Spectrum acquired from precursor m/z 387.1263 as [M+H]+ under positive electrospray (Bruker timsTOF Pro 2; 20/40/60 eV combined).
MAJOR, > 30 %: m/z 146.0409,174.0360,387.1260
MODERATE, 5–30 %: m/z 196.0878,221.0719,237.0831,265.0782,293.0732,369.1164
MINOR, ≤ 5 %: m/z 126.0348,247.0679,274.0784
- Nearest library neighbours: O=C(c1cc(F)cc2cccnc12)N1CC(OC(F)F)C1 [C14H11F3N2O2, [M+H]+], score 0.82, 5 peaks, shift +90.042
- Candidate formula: C22H15FN4O2
- Can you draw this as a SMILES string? O=C(Nc1ccccn1)c1cccc(NC(=O)c2cc(F)cc3cccnc23)c1
